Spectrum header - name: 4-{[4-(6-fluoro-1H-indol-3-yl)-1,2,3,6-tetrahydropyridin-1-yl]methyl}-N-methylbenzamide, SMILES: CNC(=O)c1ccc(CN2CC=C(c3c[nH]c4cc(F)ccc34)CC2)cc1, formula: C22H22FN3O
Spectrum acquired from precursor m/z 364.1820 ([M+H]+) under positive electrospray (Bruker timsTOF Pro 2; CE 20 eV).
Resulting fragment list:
120.0818/3%|148.0764/43%|177.1031/100%|188.0878/7%
